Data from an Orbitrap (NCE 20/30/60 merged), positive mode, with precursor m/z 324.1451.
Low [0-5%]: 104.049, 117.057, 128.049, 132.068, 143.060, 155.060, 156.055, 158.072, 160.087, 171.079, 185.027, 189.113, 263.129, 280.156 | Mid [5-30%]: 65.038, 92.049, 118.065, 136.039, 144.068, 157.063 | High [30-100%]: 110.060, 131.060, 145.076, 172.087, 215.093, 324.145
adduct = [M+H]+
formula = C17H17N5O2
fragments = 215.093 C11H11N4O+; 172.087 C10H10N3+; 157.063 C9H7N3+; 155.060 C10H7N2+; 143.060 C9H7N2+; 136.039 C7H6NO2+; 110.060 C6H8NO+; 92.049 C6H6N+
groups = carbamate, pyridine, pyrazole
smiles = Cn1cc(-c2ncccc2CNC(=O)OCc2ccccn2)cn1
